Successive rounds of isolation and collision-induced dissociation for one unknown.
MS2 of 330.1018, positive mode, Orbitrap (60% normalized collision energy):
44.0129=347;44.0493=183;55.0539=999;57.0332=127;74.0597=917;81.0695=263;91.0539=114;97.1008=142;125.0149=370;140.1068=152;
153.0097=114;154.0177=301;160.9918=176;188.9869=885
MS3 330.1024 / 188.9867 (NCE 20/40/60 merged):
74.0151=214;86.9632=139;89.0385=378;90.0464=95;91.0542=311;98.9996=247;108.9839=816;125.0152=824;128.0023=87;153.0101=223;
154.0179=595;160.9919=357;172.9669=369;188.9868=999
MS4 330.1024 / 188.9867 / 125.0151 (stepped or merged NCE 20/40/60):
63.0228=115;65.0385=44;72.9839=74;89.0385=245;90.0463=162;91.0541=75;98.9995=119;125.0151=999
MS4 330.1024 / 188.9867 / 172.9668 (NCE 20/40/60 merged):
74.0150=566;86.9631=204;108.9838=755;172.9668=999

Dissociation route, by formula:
C16H22Cl2NO2+, minus C8H15NO gives C8H7Cl2O+, minus CHClO gives C7H6Cl+
Q: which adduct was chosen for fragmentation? [M+H]+
So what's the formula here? C16H21Cl2NO2
Structural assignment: C1(NC(=O)C(C)Oc2ccc(Cl)cc2Cl)CCCCCC1
What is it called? N-cycloheptyl-2-(2,4-dichlorophenoxy)propanamide
